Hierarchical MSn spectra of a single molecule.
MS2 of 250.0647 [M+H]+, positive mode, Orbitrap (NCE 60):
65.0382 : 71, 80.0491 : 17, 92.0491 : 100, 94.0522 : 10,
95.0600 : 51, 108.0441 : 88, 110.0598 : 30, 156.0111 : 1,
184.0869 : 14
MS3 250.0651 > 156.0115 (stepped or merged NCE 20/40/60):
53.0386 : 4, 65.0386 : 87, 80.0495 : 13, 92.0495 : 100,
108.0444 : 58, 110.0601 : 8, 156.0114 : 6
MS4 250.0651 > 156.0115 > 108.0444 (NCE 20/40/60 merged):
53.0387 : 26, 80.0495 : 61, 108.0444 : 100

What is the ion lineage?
C11H12N3O2S+ -(C5H6N2)-> C6H6NO2S+ -(OS)-> C6H6NO+
- Molecular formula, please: C11H11N3O2S
- Likely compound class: Benzenesulfonamides
- Annotated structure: Nc1ccc(S(=O)(=O)Nc2ccccn2)cc1
- What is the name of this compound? sulfapyridine
